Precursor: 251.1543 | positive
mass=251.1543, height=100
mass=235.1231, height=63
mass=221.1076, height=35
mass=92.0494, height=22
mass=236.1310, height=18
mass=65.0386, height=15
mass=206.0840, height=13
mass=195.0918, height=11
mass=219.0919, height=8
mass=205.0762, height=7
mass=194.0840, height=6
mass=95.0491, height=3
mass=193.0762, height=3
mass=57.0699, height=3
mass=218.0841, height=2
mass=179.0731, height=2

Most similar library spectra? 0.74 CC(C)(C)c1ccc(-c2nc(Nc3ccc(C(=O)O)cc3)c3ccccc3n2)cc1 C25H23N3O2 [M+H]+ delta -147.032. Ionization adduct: [M+H]+. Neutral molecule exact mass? 250.1470. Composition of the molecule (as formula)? C17H18N2. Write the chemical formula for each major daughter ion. 236.1310 C16H16N2+, 235.1231 C16H15N2+, 221.1076 C15H13N2+. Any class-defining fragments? 57.0699 = butyl cation. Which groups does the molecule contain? benzene ring, imidazole. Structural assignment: CC(C)(C)c1ccc(-c2nc3ccccc3[nH]2)cc1. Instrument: Orbitrap ID-X, MSn scans merged into one pseudo-MS2. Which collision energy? NCE 20/40/60 merged.
